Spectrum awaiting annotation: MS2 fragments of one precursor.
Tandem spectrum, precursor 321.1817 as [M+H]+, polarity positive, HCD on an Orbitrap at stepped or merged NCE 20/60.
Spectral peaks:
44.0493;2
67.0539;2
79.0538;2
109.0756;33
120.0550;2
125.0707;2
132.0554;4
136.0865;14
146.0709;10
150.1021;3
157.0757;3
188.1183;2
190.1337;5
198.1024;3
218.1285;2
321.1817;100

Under [M+H]+, neutral M equals 321.1817 - 1.0073 = 320.1744 Da.
Within 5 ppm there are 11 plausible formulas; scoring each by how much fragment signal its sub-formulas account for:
C10H24N8O2S +0.4 ppm, 65%
C14H25FN2O5 -1.0 ppm, 46%
C18H20N6 -1.6 ppm, 96%
C17H24N2O4 +2.5 ppm, 49%
Fragment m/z 188.1183 (C11H14N3+) is derivable from C18H20N6 only; C10H24N8O2S lacks the atoms for it.
Scoring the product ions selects C18H20N6 (mass error -1.6 ppm, RDBE 12).
Peak-by-peak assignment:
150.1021 C8H12N3+, loss of C10H9N3
146.0709 C8H8N3+, loss of C10H13N3
136.0865 C7H10N3+, loss of C11H11N3
132.0554 C7H6N3+, loss of C11H15N3
Taken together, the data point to Cc1ccc(N2CC(N(C)c3nc4ccccc4nc3C)C2)nn1 (C18H20N6).
